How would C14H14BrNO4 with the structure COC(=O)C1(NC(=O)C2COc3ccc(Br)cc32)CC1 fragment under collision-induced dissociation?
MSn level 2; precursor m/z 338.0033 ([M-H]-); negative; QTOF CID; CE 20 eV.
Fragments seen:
minor (0-5%):
82.030, 220.960, 224.955, 251.966
intermediate (5-30%):
78.919, 261.987, 263.967, 305.976
dominant (30-100%):
196.960, 210.940, 338.004
